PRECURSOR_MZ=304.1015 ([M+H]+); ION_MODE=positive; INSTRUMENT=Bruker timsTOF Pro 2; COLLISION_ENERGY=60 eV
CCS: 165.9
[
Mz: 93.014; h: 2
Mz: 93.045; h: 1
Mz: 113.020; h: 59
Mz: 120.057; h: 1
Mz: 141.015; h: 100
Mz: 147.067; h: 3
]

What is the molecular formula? C14H11F2N5O
Can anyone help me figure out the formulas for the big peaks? 141.015 C7H3F2O+, 113.020 C6H3F2+
Structural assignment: N#Cc1nccnc1NCCNC(=O)c1c(F)cccc1F
